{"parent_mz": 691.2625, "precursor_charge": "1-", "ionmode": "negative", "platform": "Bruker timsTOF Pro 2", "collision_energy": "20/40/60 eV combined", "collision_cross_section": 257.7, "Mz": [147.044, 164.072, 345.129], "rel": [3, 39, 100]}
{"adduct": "[2M-H]-", "formula": "C18H22N2O3S", "smiles": "CC(C)(C)c1nc(CC(=O)NC(Cc2ccccc2)C(=O)O)cs1"}
